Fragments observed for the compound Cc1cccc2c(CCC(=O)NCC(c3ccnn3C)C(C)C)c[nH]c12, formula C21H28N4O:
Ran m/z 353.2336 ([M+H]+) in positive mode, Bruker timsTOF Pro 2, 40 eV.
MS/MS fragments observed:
strong [> 30 %]: 144.081 [C10H10N+]
medium [5–30 %]: 95.061 [C5H7N2+], 139.123 [C8H15N2+], 151.124 [C9H15N2+], 168.150 [C9H18N3+]
weak [≤ 5 %]: 98.097 [C6H12N+]
CCS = 176.6
